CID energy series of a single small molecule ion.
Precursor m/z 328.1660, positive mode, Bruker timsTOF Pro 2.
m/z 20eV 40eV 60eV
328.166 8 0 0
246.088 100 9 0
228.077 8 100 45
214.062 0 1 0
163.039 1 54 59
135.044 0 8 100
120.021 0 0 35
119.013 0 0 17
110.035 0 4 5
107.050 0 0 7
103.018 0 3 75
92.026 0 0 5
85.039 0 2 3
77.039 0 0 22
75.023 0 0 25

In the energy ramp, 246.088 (C12H12N3O3+) starts as the base peak and 135.044 (C8H7O2+) ends as it.
Identify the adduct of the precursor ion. [M+H]+. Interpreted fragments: 246.088 C12H12N3O3+; 228.077 C12H10N3O2+; 163.039 C9H7O3+; 135.044 C8H7O2+; 120.021 C5H2N3O+; 119.013 C7H3O2+; 103.018 C7H3O+; 77.039 C6H5+. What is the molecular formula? C18H21N3O3. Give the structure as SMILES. COC(=O)c1ccc(C(=O)Nc2ccnn2C2CCCCC2)cc1. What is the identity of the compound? methyl 4-[(1-cyclohexyl-1H-pyrazol-5-yl)carbamoyl]benzoate.
